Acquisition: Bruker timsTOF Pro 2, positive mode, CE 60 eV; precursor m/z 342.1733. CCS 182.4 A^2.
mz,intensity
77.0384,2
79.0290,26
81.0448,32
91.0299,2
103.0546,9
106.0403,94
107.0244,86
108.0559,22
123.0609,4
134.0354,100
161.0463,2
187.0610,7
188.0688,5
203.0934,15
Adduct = [M+H]+
Precursor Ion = C18H21FN5O+
Diagnostic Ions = 77.0384 = phenyl
Formula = C18H20FN5O
Smiles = Fc1cccc(CCNC(=O)Nc2ccc3nnc(C(C)C)n3c2)c1
